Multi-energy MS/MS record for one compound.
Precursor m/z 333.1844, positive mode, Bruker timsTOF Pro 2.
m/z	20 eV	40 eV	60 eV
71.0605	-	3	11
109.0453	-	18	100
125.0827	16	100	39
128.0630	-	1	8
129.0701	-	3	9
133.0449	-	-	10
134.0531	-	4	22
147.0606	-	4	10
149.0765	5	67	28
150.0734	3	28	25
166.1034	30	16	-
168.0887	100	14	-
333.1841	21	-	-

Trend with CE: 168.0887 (C6H10N5O+) dominant early, 109.0453 (C7H6F+) dominant late.
Q: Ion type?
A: [M+H]+
Q: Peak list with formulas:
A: 168.0887 C6H10N5O+; 166.1034 C10H13FN+; 150.0734 C9H9FN+; 149.0765 C10H10F+; 147.0606 C10H8F+; 134.0531 C9H7F+; 133.0449 C9H6F+; 125.0827 C5H9N4+
Q: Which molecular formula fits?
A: C16H21FN6O
Q: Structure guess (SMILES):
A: CC1c2ccc(F)cc2CCN1C(=O)NCc1nnc(N(C)C)[nH]1
